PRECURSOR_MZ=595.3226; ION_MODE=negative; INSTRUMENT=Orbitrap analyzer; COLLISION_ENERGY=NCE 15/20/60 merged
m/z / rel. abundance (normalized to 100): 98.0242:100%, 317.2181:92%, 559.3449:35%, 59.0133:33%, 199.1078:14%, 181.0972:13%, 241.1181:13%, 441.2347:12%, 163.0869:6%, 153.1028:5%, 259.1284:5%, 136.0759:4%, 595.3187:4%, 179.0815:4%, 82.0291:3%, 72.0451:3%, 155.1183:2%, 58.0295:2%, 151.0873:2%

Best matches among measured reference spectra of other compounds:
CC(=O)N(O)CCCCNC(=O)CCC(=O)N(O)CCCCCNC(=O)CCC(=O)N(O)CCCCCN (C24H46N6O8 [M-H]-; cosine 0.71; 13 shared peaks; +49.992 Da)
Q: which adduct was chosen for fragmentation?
[M+Cl]-
Identify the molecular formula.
C25H48N6O8
Identify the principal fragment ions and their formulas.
559.3449 C25H47N6O8-, 441.2347 C20H33N4O7-, 317.2181 C14H29N4O4-, 163.0869 C9H11N2O-, 153.1028 C8H13N2O-, 98.0242 C4H4NO2-, 59.0133 C2H3O2-
Natural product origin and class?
Fatty acids > Fatty amides > N-acyl amines
What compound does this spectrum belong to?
deferoxamine
SMILES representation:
CC(=O)N(O)CCCCCNC(=O)CCC(=O)N(O)CCCCCNC(=O)CCC(=O)N(O)CCCCCN
Primary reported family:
Streptomycetaceae
